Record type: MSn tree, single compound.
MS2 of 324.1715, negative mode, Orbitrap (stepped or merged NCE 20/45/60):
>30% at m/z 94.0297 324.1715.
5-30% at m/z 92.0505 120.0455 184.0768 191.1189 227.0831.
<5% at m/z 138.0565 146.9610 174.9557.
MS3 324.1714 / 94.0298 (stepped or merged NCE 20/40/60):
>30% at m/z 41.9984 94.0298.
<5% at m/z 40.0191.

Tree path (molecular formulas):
C19H22N3O2-, minus C14H18N2O gives C5H4NO-
- Precursor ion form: [M-H]-
- Neutral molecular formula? C19H23N3O2
- Library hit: N-BENZYL-6-OXO-1-[2-(PYRROLIDIN-1-YL)ETHYL]-1,6-DIHYDROPYRIDINE-3-CARBOXAMIDE
- SMILES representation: O=C(NCc1ccccc1)c1ccc(=O)n(CCN2CCCC2)c1
